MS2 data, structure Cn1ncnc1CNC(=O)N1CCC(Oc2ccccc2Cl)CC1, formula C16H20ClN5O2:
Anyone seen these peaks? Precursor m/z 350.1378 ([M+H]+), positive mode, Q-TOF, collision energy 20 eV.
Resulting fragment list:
strong (>30%): 139.062 212.084
medium (5-30%): 96.056
weak (<5%): 84.081 238.062 350.140
